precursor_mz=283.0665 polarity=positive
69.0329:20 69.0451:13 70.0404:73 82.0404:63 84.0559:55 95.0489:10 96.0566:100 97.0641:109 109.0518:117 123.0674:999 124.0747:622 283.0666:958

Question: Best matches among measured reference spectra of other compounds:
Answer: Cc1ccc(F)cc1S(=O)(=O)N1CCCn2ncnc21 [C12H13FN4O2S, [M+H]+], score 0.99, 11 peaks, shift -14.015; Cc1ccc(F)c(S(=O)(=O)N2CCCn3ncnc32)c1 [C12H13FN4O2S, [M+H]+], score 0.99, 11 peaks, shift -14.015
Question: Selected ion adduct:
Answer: [M+H]+
Question: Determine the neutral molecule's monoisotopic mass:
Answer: 282.0587
Question: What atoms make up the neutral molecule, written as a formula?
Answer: C11H11FN4O2S
Question: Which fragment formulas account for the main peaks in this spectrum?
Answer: 84.0559 C3H6N3+; 82.0404 C3H4N3+; 70.0404 C2H4N3+
Question: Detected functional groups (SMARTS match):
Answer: sulfonamide; benzene ring; aryl fluoride
Question: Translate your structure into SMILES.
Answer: O=S(=O)(c1ccc(F)cc1)N1CCCn2ncnc21
Question: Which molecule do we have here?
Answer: 4-(4-fluorobenzenesulfonyl)-4H,5H,6H,7H-[1,2,4]triazolo[1,5-a]pyrimidine
Question: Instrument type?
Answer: Bruker timsTOF Pro 2
Question: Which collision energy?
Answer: 20/40/60 eV combined
Question: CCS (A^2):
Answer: 153.9
